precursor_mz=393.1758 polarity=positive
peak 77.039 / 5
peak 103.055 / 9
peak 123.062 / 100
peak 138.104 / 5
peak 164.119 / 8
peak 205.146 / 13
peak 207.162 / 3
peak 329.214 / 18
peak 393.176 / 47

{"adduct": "[M+H]+", "neutral_mass": "392.1682", "formula": "C19H25FN4O2S", "fragments": "123.062 C8H8F+", "rdbe": "9", "name": "2-{4-[(3-fluoro-4-methylphenyl)methanesulfonyl]piperazin-1-yl}-4-(propan-2-yl)pyrimidine", "smiles": "Cc1ccc(CS(=O)(=O)N2CCN(c3nccc(C(C)C)n3)CC2)cc1F", "instrument": "Bruker timsTOF Pro 2", "collision_energy": "20/40/60 eV combined", "ccs": "190.6"}
